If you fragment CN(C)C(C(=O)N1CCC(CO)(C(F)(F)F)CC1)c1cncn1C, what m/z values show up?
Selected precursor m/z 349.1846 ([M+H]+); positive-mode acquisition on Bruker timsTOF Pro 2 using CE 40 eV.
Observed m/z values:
strong (>30%): 95.0609 [C5H7N2+] 123.0558 [C6H7N2O+] 182.0795 [C7H11F3NO+] 276.1324 [C12H17F3N3O+]
medium (5-30%): 164.0689 [C7H9F3N+] 267.1324 [C11H18F3N2O2+] 277.1298 [C11H16F3N4O+] 304.1273 [C13H17F3N3O2+]
CCS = 175.8
